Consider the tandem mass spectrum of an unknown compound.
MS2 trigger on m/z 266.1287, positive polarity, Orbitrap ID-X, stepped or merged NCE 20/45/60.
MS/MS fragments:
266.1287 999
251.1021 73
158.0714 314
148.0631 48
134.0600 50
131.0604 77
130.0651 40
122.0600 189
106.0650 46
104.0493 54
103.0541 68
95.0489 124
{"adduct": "[M+H]+", "formula": "C16H15N3O", "smiles": "COc1ccc(Nc2ccn(-c3ccccc3)n2)cc1"}
